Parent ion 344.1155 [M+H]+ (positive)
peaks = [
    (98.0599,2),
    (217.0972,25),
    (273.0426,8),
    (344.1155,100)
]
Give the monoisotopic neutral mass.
343.1088
Candidate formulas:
C12H19F2NO8 (+1.0 ppm), C17H18N3O3P (-1.0 ppm), C18H18ClN3O2 (-1.5 ppm); 33 CHNOPSFCl formulas within 5 ppm
Which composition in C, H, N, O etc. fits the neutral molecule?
C18H18ClN3O2
Molecular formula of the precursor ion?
C18H19ClN3O2+
Mass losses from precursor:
C4H9N (pyrrolidine) to 273.0426
Structure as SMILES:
O=C(Nc1ccc(C(=O)N2CCCC2)cc1)Nc1cccc(Cl)c1
Identified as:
N-(3-chlorophenyl)-N'-[4-(1-pyrrolidinylcarbonyl)phenyl]urea
Instrument:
Orbitrap ID-X
Energy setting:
NCE 20
